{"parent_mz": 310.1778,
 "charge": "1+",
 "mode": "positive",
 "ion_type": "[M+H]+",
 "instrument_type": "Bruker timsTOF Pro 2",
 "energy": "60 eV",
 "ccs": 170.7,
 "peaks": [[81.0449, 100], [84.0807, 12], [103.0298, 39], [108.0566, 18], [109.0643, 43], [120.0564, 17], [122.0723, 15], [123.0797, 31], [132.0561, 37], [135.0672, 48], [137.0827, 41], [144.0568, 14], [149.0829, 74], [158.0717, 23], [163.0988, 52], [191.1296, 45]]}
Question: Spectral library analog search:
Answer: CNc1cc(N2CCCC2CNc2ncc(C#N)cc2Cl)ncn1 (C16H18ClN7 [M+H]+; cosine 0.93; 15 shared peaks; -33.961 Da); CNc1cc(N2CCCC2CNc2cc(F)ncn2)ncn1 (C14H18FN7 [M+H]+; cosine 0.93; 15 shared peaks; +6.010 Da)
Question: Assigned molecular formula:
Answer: C16H19N7
Question: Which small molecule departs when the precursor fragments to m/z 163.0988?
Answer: C8H9N3
Question: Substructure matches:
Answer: nitrile, pyridine, pyrrolidine, pyrimidine
Question: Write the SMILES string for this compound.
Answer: CNc1cc(N2CCCC2CNc2cccc(C#N)n2)ncn1
